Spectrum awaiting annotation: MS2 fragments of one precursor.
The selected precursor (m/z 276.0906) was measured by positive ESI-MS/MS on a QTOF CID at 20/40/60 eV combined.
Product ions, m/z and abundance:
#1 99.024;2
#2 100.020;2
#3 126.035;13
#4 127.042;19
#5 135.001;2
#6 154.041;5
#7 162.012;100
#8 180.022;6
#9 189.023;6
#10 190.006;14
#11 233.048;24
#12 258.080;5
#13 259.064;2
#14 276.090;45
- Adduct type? [M+H]+
- what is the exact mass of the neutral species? 275.0825
- Best-matching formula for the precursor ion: C14H15ClN3O+
- Interpreted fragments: 233.048 C12H10ClN2O+, 162.012 C9H5ClN+, 127.042 C9H5N+
- Can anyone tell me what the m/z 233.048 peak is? C12H10ClN2O+
- Loss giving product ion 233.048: C2H5N
- So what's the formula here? C14H14ClN3O
- Rings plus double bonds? 9
- Predicted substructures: amide, secondary amine, benzene ring, pyridine, piperazine, aryl chloride
- Suggested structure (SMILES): O=C(c1nc2ccccc2cc1Cl)N1CCNCC1
